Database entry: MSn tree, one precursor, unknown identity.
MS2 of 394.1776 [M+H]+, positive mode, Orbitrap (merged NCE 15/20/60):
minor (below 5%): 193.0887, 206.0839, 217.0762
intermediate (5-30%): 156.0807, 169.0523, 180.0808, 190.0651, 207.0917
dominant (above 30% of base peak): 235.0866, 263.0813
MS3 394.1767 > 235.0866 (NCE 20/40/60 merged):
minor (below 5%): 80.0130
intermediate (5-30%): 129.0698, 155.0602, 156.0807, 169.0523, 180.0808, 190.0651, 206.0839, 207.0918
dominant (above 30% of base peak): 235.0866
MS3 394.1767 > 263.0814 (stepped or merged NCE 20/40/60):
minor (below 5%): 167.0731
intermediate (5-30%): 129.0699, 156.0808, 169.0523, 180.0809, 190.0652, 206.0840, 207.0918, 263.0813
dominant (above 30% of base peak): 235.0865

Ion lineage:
C22H24N3O4+ -(C7H13NO3)-> C15H11N2O+
C22H24N3O4+ -(C6H13NO2)-> C16H11N2O2+
Anyone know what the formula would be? C22H23N3O4
Structure, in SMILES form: c1cccc2cccc(-c3ccc(=O)n(CC(=O)NC(CC(C)C)C(=O)O)n3)c12
